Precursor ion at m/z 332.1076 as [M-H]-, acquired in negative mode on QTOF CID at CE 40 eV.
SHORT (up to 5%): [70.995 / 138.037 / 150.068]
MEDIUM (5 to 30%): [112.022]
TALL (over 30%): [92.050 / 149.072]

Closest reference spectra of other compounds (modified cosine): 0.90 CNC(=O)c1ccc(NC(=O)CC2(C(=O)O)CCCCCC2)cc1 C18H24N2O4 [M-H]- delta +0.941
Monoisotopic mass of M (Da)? 333.1147
Molecular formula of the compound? C16H19N3O3S
Ring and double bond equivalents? 9
Translate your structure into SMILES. Cc1nc(C)c(C(C)N(C)C(=O)c2ccc(C(=O)O)c(C)n2)s1
